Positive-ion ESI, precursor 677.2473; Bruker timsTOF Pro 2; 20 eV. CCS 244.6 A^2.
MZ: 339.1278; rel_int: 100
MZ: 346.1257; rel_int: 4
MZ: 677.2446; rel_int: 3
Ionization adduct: [2M+H]+
Top-ranked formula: C17H20ClFN2O2
Give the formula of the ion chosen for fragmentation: C34H41Cl2F2N4O4+
